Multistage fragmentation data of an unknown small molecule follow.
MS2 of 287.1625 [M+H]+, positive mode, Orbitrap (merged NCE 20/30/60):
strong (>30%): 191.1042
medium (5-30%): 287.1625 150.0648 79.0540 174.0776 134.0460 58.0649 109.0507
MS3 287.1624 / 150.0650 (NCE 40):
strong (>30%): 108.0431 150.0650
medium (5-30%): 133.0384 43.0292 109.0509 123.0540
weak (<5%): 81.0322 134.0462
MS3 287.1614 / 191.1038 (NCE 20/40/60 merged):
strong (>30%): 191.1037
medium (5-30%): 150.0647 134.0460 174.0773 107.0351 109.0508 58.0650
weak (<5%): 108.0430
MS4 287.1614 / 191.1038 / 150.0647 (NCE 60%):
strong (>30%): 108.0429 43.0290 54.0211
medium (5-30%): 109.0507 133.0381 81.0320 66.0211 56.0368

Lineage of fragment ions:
C14H19N6O+, minus C9H13O gives C5H6N6+
C14H19N6O+, minus C6H8O gives C8H11N6+, minus C3H5 gives C5H6N6+
Neutral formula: C14H18N6O. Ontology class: Nucleosides, nucleotides, and analogues > Nucleoside and nucleotide analogues > Cyclopentyl nucleosides. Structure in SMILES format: Nc1nc(NC2CC2)c2ncn(C3C=CC(CO)C3)c2n1. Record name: abacavir.
